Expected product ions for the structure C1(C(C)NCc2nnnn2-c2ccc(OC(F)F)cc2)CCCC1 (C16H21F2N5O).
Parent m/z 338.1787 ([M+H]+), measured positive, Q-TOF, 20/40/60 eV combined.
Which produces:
126.128	100
236.112	9
294.116	8
208.109	8
244.083	2
